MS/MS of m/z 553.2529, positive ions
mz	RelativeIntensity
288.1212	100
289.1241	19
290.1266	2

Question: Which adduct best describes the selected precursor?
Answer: [2M+Na]+
Question: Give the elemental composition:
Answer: C14H19NO4
Question: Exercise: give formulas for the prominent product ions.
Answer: 288.1212 C14H19NNaO4+
Question: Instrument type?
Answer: Bruker timsTOF Pro 2
Question: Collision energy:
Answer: 20 eV
Question: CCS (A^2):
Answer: 229.2
